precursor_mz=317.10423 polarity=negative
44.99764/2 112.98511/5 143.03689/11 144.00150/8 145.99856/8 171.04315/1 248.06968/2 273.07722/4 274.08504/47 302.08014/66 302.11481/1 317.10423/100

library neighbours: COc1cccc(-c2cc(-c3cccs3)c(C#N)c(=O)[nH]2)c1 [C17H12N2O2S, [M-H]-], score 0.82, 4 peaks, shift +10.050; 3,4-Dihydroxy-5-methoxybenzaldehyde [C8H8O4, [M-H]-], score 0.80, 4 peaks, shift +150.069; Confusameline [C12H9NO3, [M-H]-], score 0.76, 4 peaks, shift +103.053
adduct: [M-H]-
formula: C18H14N4O2
neutral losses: CH3 (a methyl radical) to 302.08014
groups: methoxy, benzene ring, pyrimidine
smiles: COc1cccc(-c2cc(=O)n3[nH]c(-c4ccccc4)nc3n2)c1
instrument: Orbitrap ID-X
collision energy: merged NCE 20/45/60
